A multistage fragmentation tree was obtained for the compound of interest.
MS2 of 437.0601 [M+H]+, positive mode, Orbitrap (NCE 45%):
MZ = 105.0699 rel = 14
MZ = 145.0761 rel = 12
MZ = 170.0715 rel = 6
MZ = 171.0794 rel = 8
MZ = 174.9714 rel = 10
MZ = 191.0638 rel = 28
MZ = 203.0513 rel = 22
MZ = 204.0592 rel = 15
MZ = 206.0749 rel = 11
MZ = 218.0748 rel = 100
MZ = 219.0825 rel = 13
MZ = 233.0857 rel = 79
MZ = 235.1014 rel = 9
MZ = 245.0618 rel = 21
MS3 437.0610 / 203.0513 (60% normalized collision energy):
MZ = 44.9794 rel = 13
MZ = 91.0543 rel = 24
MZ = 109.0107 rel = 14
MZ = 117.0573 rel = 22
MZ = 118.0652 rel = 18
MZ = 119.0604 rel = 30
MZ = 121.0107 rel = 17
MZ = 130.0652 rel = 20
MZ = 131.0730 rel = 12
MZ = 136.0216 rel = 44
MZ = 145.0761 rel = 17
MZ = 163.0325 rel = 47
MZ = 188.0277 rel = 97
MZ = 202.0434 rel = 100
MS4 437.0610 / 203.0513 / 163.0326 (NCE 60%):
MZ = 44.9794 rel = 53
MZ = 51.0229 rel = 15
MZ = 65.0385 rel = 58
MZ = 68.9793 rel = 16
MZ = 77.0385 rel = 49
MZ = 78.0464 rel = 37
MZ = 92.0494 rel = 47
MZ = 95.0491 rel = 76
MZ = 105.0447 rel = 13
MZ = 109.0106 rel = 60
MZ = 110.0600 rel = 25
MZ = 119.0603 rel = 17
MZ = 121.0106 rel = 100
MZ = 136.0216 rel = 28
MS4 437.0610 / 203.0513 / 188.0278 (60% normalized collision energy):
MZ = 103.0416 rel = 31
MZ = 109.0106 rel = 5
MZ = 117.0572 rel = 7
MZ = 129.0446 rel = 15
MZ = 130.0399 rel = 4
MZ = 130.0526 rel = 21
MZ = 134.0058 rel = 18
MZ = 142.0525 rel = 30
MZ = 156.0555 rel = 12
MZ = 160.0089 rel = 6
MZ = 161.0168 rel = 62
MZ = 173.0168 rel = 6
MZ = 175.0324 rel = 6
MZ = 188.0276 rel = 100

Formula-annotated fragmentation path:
C19H19Cl2N4O2S+, minus C9H10Cl2NO2 gives C10H9N3S+, minus C2H2N gives C8H7N2S+
C19H19Cl2N4O2S+, minus C9H10Cl2NO2 gives C10H9N3S+, minus CH3 gives C9H6N3S+
{"formula": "C19H18Cl2N4O2S", "smiles": "CSc1nnc(CNC(=O)COc2ccc(Cl)cc2Cl)n1-c1cccc(C)c1"}
